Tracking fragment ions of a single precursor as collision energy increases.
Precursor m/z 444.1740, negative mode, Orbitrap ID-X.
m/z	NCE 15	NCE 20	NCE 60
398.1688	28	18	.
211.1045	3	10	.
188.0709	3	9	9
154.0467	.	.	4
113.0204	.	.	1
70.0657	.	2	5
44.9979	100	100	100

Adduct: [M+HCOO]-
Formula: C22H23F2N3O2
Smiles: CN1CC(C(=O)N2CCCN(c3ccc(F)c(F)c3)CC2)c2ccccc2C1=O
